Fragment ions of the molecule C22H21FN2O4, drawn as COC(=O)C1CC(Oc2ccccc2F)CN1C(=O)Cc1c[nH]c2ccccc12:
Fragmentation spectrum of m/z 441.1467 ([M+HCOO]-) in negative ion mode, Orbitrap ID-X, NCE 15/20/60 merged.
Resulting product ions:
major (over 30%):
111.0242 [C9H3-] 395.1397 [C22H20FN2O4-]
moderate (5 to 30%):
44.9976 [CHO2-]
minor (up to 5%):
156.0443 146.0600 251.0809 363.1136 [C21H16FN2O3-]
